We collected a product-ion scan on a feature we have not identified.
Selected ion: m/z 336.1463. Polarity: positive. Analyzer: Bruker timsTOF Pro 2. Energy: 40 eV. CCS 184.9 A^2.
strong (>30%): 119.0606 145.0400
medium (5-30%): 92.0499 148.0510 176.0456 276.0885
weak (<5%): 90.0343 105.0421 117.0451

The [M+H]+ assignment implies a neutral mass of 336.1463 - 1.0073 = 335.1390 Da.
Neutral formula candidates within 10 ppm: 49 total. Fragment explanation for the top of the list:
C18H17N5O2 +2.4 ppm, 100%
C16H22N3O3P -2.6 ppm, 100%
C17H22ClN3O2 -3.1 ppm, 99%
C15H21ClF3N3 +4.2 ppm, 97%
C13H18ClN9 +4.9 ppm, 99%
Result: C18H17N5O2 (+2.4 ppm, RDBE 13). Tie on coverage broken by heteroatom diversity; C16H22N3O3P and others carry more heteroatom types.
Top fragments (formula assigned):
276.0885 C15H10N5O+, loss of C3H8O
176.0456 C8H6N3O2+, loss of C10H12N2
145.0400 C8H5N2O+, loss of C10H13N3O
119.0606 C7H7N2+, loss of C11H11N3O2
92.0499 C6H6N+, loss of C12H12N4O2
Q: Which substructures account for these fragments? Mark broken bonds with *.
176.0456 *C(=O)Nc1cc(-c2ccco2)nn1*
145.0400 *C(=O)c1cnn2ccccc12
119.0606 *c1cnn2ccccc12
Answer: N-[3-(furan-2-yl)-1-(propan-2-yl)-1H-pyrazol-5-yl]pyrazolo[1,5-a]pyridine-3-carboxamide; C18H17N5O2; CC(C)n1nc(-c2ccco2)cc1NC(=O)c1cnn2ccccc12
